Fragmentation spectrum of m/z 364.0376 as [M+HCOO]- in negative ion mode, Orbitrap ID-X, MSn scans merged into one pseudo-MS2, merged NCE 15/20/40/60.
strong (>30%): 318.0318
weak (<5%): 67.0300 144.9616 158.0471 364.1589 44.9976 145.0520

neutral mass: 319.0392
candidate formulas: C14H11Cl2N5 (+0.8 ppm), C18H10NO3P (-1.4 ppm), C12H6F5N3O2 (+4.3 ppm); 39 CHNOPSFCl formulas within 5 ppm
formula: C14H11Cl2N5
smiles: n1cnc(-n2ccnc2)cc1NCc1ccc(Cl)cc1Cl
